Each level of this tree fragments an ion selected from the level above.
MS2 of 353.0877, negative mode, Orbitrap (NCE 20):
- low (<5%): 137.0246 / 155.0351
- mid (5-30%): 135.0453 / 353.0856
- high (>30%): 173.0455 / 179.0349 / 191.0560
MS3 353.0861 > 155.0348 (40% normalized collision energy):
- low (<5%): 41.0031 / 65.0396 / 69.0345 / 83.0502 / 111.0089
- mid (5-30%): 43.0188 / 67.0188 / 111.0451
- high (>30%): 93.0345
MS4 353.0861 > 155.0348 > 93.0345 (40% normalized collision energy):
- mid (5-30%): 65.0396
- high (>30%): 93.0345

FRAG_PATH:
C16H17O9- -(C9H10O5)-> C7H7O4- -(CH2O3)-> C6H5O-
Adduct: [M-H]-
Formula: C16H18O9
Class: Alcohols and polyols
Smiles: O=C(C=Cc1ccc(O)c(O)c1)OC1C(O)CC(O)(C(=O)O)CC1O
